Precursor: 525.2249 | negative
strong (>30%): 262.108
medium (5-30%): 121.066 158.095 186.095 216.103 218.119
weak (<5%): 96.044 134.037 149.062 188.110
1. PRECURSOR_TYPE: [2M-H]-
2. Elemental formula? C14H17NO4
3. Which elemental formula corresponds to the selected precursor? C28H33N2O8-
4. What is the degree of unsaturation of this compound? 7
5. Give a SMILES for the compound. COCc1ccc(C(=O)N2CCCC2C(=O)O)cc1
6. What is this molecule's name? (2R)-1-[4-(methoxymethyl)benzoyl]pyrrolidine-2-carboxylic acid
7. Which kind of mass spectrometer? Bruker timsTOF Pro 2
8. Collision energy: 40 eV
9. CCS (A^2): 221.8
